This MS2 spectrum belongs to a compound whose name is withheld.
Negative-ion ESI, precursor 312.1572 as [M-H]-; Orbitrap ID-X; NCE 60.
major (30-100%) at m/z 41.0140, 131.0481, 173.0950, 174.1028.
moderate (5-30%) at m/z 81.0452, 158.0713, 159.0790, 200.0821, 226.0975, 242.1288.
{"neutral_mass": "313.1651", "precursor_ion": "C15H18N7O-", "fragments": "174.1028 C10H12N3-, 173.0950 C10H11N3-, 131.0481 C7H5N3-", "formula": "C15H19N7O", "rdbe": "10", "groups": "amide, benzene ring, imidazole", "smiles": "CC(C)c1nc2ccc(NC(=O)CCCn3cnnn3)cc2[nH]1"}
